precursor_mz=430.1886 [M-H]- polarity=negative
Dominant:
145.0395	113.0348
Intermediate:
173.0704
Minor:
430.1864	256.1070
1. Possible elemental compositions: C24H25N5O3 (+0.3 ppm), C18H26N9O2P (+2.7 ppm), C16H29F4N5O2S (-4.5 ppm); 60 CHNOPSFCl formulas within 5 ppm
2. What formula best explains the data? C24H25N5O3
3. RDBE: 15
4. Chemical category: Organic acids and derivatives / Carboxylic acids and derivatives
5. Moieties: amide, benzene ring, indole, pyrimidine
6. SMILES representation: CC(NC(=O)C(C)n1cnc2ccccc2c1=O)C(=O)NCCc1c[nH]c2ccccc12
7. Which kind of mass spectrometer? Orbitrap ID-X
8. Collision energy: NCE 30
